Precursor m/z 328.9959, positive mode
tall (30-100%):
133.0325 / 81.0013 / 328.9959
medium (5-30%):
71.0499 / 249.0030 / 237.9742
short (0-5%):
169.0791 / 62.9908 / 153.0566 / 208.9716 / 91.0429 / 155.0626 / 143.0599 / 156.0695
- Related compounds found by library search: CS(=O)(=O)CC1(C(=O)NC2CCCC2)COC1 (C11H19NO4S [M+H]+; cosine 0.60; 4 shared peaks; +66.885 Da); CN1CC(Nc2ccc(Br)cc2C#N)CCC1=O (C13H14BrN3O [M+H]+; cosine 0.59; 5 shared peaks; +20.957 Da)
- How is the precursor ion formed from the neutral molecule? [M+H]+
- What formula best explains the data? C12H13BrN2O2S
- What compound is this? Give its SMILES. CS(=O)(=O)C1(CNc2ccc(Br)cc2C#N)CC1
- Which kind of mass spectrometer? Bruker timsTOF Pro 2
- Collision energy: 20/40/60 eV combined
- CCS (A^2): 164.1
